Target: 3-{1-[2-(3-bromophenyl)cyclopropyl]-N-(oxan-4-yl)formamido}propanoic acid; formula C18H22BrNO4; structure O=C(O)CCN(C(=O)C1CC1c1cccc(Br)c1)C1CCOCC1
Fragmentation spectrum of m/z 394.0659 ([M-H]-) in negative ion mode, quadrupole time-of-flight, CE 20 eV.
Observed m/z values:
>30%: 322.0472 [C15H17BrNO2-], 394.0708 [C18H21BrNO4-]. 5-30%: 322.0006, 194.9791, 322.0797 [C16H21BrNO-]. <5%: 296.9565.
Ion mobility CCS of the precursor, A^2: 200.9
